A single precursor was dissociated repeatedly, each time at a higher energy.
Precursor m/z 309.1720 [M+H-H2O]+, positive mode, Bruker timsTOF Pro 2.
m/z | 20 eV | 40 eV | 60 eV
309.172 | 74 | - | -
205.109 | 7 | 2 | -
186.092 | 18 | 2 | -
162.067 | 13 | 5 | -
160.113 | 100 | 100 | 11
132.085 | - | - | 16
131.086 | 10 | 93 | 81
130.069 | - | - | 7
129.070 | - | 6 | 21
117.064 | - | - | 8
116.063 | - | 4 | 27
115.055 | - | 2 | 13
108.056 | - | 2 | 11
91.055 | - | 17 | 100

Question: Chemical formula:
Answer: C18H22N4O2
Question: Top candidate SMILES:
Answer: c1ccc2c(CCCNC(=O)NCc3c(C)noc3C)c[nH]c2c1
